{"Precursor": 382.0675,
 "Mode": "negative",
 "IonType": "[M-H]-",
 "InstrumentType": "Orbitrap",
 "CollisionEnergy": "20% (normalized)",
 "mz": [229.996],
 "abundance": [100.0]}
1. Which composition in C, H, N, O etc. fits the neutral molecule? C16H15F2N3O4S
2. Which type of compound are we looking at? Benzimidazoles / Sulfinylbenzimidazoles
3. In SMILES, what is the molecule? COc1ccnc(C[S+]([O-])c2nc3ccc(OC(F)F)cc3[nH]2)c1OC
4. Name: pantoprazole
